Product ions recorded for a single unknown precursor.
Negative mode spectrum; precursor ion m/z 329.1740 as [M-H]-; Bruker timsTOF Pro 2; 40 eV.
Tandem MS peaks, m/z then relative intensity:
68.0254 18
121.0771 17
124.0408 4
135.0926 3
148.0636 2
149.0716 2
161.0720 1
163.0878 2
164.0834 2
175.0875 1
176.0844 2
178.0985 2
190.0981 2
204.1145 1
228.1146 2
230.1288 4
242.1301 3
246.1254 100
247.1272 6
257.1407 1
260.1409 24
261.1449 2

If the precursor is [M-H]-, then M = 329.1740 + 1.0073 = 330.1813 Da.
Within 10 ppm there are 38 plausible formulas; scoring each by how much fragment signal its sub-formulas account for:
C11H25F3N6S -0.2 ppm, 82%
C13H23FN6O3 -0.9 ppm, 93%
C16H22N6O2 +2.6 ppm, 97%
C16H30N2OS2 +4.0 ppm, 85%
C11H23ClN10 +5.2 ppm, 94%
Assigned: C16H22N6O2; ppm error +2.6; rings + double bonds 9.
Proposed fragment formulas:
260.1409 C14H18N3O2-, loss of C2H3N3
246.1254 C13H16N3O2-, loss of C3H5N3
230.1288 C13H16N3O-, loss of C3H5N3O
135.0926 C8H11N2-, loss of C8H10N4O2
124.0408 C6H6NO2-, loss of C10H15N5
121.0771 C7H9N2-, loss of C9H12N4O2
68.0254 C2H2N3-, loss of C14H19N3O2
Parts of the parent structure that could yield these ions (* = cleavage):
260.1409 *CC1(O)CCCN(C(=O)c2[nH]nc3c2CCCC3)C1
246.1254 *C1(O)CCCN(C(=O)c2[nH]nc3c2CCCC3)C1
230.1288 *C1(*)CCCN(C(=O)c2[nH]nc3c2CCCC3)C1
124.0408 *C(=O)N1CCCC(*)(O)C1
The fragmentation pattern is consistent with O=C(c1[nH]nc2c1CCCC2)N1CCCC(O)(Cn2ccnn2)C1, formula C16H22N6O2.
Stereochemical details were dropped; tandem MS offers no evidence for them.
